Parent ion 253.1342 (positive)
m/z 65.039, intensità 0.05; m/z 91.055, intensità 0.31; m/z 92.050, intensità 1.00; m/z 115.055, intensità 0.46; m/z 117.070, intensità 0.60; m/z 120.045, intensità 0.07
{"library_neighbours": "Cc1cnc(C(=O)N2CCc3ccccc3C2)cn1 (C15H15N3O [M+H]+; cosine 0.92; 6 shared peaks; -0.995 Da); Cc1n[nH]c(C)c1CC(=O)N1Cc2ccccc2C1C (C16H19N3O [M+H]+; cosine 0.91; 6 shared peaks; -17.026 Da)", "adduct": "[M+H-H2O]+", "neutral_mass": "270.1368", "formula": "C16H18N2O2", "fragments": "120.045 C7H6NO+; 117.070 C9H9+; 115.055 C9H7+; 92.050 C6H6N+; 91.055 C7H7+", "groups": "amide, alcohol, benzene ring, pyridine", "smiles": "Cc1cccc(C(=O)NCC(O)Cc2ccccc2)n1", "instrument": "Bruker timsTOF Pro 2", "collision_energy": "40 eV", "ccs": "156.1"}
